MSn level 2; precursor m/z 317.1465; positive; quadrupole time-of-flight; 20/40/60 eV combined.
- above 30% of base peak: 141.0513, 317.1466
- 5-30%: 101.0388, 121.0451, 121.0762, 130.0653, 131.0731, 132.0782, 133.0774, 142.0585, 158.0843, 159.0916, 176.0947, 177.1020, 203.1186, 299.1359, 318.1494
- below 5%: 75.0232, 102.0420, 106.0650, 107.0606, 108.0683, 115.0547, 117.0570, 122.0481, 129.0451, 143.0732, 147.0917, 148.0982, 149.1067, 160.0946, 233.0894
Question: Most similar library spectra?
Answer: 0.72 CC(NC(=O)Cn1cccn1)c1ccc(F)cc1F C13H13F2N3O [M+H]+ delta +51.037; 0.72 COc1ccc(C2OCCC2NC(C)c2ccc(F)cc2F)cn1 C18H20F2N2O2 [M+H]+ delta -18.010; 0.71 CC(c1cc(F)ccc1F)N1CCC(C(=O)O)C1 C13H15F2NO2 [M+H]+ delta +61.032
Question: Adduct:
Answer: [M+H]+
Question: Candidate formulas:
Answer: C18H18F2N2O (+1.6 ppm), C15H25ClN2OS (+5.1 ppm), C14H27Cl2FO2 (+6.4 ppm), C9H24N4O6S (-7.7 ppm); 42 CHNOPSFCl formulas within 10 ppm
Question: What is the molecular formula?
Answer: C18H18F2N2O
Question: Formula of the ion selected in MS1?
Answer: C18H19F2N2O+
Question: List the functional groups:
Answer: lactam; aniline nitrogen; benzene ring; aryl fluoride
Question: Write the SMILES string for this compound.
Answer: CC(Nc1ccc2c(c1)CCCC(=O)N2)c1ccc(F)cc1F
